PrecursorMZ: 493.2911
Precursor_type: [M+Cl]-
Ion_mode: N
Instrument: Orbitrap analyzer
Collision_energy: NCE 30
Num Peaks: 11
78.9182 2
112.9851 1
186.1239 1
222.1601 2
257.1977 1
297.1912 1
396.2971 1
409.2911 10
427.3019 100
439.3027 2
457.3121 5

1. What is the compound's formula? C21H42N6O5
2. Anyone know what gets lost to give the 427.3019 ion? CH3ClO
3. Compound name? LSKL, Inhibitor of Thrombospondin (TSP-1)
4. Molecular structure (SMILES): CC(C)CC(N)C(=O)NC(CO)C(=O)NC(CCCCN)C(=O)NC(CC(C)C)C(N)=O
